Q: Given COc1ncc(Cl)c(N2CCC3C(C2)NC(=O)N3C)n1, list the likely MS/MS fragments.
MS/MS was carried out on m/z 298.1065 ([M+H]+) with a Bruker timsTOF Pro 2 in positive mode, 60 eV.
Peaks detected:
80.050 223 C5H6N+
81.057 126 C5H7N+
111.056 197 C5H7N2O+
115.006 117 C4H4ClN2+
143.001 999 C5H4ClN2O+
160.027 127 C5H7ClN3O+
172.028 289 C6H7ClN3O+
